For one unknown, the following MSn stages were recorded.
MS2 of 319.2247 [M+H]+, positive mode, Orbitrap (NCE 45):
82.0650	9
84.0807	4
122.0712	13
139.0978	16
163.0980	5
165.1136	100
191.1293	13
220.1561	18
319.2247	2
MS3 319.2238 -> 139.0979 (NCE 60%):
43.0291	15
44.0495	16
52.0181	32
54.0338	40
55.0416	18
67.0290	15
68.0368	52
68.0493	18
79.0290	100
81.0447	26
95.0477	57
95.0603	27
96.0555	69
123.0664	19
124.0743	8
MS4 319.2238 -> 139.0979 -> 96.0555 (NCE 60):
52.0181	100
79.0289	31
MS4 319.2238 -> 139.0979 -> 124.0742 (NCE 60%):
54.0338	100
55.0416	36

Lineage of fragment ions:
C16H27N6O+ -(C10H16N2O)-> C6H11N4+ -(C2H5N)-> C4H6N3+
C16H27N6O+ -(C10H16N2O)-> C6H11N4+ -(CH3)-> C5H8N4+
Question: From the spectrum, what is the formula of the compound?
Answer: C16H26N6O
Question: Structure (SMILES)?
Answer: CN(C)c1ccc(N2CCN(CC(=O)N3CCCC3)CC2)nn1
